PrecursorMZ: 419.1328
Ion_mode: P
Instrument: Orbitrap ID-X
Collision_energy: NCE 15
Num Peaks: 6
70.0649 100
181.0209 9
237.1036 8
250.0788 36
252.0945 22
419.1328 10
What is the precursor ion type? [M+H]+
Neutral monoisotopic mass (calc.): 418.1253
What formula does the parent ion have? C20H18F3N4O3+
MS2 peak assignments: 252.0945 C12H12F2N3O+, 250.0788 C12H10F2N3O+, 237.1036 C12H14FN2O2+, 181.0209 C8H3F2N2O+, 70.0649 C4H8N+
The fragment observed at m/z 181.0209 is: C8H3F2N2O+
Going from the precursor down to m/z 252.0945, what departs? C8H6FNO2
Which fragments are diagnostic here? 70.0649 = pyrrolinium (proline/pyrrolidine immonium)
Molecular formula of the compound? C20H17F3N4O3
Determine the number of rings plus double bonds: 13
What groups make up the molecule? methoxy; urea; benzene ring; pyrrolidine; aryl fluoride
Resolved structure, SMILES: COc1ccc(NC(=O)N2CCCC2c2nc(-c3ccc(F)cc3F)no2)cc1F
